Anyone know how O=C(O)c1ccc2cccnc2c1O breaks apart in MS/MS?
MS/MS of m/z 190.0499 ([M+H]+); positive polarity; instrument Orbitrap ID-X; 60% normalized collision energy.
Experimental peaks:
HIGH, over 30%	89.038,116.049 [C8H6N+],134.060
MID, 5 to 30%	144.044 [C9H6NO+],172.039 [C10H6NO2+]
LOW, up to 5%	131.036,190.050 [C10H8NO3+]
